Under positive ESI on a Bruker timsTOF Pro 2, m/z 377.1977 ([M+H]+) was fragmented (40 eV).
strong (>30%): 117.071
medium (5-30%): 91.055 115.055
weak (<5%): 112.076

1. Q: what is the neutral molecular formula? C22H24N4O2
2. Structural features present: methoxy; tertiary amine; benzene ring; pyridine; piperidine
3. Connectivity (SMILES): COC1(c2nc(-c3ccccn3)no2)CCN(CC=Cc2ccccc2)CC1
